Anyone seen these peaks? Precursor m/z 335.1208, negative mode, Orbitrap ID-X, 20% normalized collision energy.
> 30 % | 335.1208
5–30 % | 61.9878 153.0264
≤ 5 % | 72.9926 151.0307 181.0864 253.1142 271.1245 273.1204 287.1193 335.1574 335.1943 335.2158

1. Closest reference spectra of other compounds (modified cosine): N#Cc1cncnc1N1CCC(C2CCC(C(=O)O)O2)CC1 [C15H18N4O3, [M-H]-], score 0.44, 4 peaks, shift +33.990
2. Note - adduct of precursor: [M-H]-
3. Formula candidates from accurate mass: C22H21ClO (0.0 ppm), C11H20N4O8 (-0.1 ppm), C21H21O2P (+0.5 ppm), C17H18F2N2O3 (-1.4 ppm), C20H17FN2O2 (+2.0 ppm); 33 CHNOPSFCl formulas within 5 ppm
4. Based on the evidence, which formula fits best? C17H18F2N2O3
5. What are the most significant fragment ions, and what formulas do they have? 153.0264 C7H3F2N2-
6. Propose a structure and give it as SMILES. C1CN(c2c(F)cc(C#N)cc2F)CCC1C1CCC(C(=O)O)O1
